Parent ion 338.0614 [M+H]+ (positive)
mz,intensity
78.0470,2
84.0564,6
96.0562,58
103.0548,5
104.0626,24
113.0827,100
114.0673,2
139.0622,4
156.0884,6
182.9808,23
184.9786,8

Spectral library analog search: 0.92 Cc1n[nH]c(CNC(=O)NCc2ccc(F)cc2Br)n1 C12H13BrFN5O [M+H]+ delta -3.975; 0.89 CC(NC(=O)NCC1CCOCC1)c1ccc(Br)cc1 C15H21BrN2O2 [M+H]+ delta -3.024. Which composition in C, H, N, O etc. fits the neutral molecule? C13H16BrN5O. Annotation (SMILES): Cc1nc(CNC(=O)NC(C)c2ccc(Br)cc2)n[nH]1. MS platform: Bruker timsTOF Pro 2. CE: stepped 20/40/60 eV. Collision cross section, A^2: 173.0.
